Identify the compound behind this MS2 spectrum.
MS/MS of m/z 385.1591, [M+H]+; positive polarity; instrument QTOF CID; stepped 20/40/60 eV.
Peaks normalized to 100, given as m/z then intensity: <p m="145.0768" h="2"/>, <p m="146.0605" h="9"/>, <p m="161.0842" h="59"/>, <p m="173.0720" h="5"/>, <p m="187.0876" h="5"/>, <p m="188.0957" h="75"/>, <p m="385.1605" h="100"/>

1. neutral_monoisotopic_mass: 384.1508
2. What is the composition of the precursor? C21H25N2O3S+
3. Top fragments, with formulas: 188.0957 C11H12N2O+; 187.0876 C11H11N2O+; 173.0720 C10H9N2O+; 146.0605 C9H8NO+
4. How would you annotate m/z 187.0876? C11H11N2O+
5. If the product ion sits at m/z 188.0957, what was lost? C10H13O2S
6. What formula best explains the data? C21H24N2O3S
7. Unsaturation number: 11
8. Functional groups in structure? aniline nitrogen; sulfonamide; benzene ring; pyridine
9. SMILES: CC(C)Cc1ccc(S(=O)(=O)Nc2ccc3[nH]c(CC)cc(=O)c3c2)cc1
